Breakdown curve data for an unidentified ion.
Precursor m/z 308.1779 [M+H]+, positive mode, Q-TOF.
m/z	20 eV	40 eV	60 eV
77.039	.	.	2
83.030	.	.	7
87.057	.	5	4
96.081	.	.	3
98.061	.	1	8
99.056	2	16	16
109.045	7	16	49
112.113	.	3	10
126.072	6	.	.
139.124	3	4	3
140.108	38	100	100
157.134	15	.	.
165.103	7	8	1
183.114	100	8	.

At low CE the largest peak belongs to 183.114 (C9H15N2O2+); by high CE, 140.108 (C8H14NO+) is largest.
Question: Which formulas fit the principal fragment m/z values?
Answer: 183.114 C9H15N2O2+, 157.134 C8H17N2O+, 140.108 C8H14NO+, 112.113 C7H14N+, 109.045 C7H6F+, 99.056 C4H7N2O+
Question: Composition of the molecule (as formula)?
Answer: C16H22FN3O2
Question: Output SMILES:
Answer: O=C(NCCN1CCCCCC1=O)NCc1ccc(F)cc1
